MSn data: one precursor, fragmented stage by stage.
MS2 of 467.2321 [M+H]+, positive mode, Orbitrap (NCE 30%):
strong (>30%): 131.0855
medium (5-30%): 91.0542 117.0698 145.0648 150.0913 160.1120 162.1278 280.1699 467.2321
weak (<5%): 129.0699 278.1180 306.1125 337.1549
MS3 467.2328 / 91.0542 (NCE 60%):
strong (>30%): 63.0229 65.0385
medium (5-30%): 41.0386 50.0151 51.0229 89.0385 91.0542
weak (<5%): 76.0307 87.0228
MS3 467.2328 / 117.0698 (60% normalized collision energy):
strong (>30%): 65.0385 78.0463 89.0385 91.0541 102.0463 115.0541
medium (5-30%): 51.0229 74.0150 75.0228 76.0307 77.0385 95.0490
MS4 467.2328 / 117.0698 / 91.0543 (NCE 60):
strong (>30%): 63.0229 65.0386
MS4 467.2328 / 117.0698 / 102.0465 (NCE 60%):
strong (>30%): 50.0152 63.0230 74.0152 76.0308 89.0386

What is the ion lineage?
C30H31N2O3+, minus C23H24N2O3 gives C7H7+
C30H31N2O3+, minus C21H22N2O3 gives C9H9+, minus C2H2 gives C7H7+
C30H31N2O3+, minus C21H22N2O3 gives C9H9+, minus CH3 gives C8H6+
Which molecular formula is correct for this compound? C30H30N2O3. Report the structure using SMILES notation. CN(C(=O)C1C2C3C=CC(C4C(=O)N(Cc5ccccc5)C(=O)C34)C12)C1CC(c2ccccc2)C1.
